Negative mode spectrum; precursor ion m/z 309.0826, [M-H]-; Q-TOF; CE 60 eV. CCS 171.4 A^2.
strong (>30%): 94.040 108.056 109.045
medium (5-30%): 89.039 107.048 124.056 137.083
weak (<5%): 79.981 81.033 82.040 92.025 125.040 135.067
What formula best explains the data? C13H15FN4O2S. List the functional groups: sulfonamide; benzene ring; pyrrolidine; aryl fluoride. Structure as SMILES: Cc1cc(F)cc(S(=O)(=O)N2CCC(c3nnc[nH]3)C2)c1.
